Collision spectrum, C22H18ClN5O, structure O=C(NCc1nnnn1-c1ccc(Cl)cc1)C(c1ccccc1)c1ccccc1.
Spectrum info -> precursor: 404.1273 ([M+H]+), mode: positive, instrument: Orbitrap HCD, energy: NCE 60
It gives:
strong (>30%): 167.0854
medium (5-30%): 152.0618 165.0698 166.0776 181.0274
weak (<5%): 153.0213
